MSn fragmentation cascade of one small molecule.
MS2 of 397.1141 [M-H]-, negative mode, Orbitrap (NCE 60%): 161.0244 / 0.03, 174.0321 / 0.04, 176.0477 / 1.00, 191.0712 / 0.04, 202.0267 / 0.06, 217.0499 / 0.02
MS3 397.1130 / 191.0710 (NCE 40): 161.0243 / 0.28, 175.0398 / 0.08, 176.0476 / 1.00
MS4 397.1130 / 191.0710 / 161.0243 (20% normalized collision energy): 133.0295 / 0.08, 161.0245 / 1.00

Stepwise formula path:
C18H21O10-, minus C7H10O7 gives C11H11O3-, minus C2H6 gives C9H5O3-
Formula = C18H22O10
Smiles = COc1cc2occc2c(OC2OC(CO)C(O)C(O)C2O)c1CCC(=O)O
